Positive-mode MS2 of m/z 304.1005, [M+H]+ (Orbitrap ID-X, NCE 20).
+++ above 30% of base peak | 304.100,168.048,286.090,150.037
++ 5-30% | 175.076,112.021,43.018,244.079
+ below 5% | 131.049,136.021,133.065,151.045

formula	C16H17NO3S
groups	ketone; alcohol; thioether; benzene ring; pyridine
smiles	CC(=O)c1ccc(OCC(O)CSc2ccccn2)cc1
